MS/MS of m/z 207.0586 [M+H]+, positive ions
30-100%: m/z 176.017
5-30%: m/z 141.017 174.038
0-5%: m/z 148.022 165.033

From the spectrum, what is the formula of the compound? C10H10N2OS
Composition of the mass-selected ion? C10H11N2OS+
Main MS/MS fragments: 176.017 C9H6NOS+, 148.022 C8H6NS+
Structure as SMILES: N(C)C(=O)c1sccc1-n1cccc1
Which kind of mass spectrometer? Orbitrap ID-X
Which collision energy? NCE 20%
